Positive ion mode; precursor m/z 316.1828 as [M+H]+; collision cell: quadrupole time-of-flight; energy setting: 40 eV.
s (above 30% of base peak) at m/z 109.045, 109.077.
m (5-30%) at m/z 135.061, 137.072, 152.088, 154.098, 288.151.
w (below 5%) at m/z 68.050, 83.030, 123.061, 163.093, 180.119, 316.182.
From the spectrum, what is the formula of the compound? C18H22FN3O
Write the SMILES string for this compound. Cc1n[nH]c(C)c1CC(=O)NC1(Cc2cccc(F)c2)CCC1
